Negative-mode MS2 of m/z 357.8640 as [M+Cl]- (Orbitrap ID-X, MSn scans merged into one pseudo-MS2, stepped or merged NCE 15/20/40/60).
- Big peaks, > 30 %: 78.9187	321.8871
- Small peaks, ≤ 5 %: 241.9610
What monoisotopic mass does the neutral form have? 322.8945. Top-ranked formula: C12H7Br2N. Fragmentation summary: 321.8871 C12H6Br2N-, 78.9187 Br-. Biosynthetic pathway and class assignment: Alkaloids; Tryptophan alkaloids. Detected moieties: benzene ring, indole, aryl bromide. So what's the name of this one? 3,6-Dibromocarbazole. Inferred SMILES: Brc1ccc2[nH]c3ccc(Br)cc3c2c1.
